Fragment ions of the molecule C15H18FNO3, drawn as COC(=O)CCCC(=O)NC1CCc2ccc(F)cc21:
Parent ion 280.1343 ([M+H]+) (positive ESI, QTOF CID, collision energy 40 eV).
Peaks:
86.060 170
101.060 211
109.045 48
114.056 33
115.055 200
129.054 41
133.046 70
135.061 999
